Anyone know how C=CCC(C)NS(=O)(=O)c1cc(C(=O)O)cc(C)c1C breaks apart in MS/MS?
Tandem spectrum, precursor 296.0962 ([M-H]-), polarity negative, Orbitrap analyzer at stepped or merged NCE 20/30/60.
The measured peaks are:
63.962/43 64.970/32 99.995/3 148.043/100 185.048/5 252.106/8 296.096/22
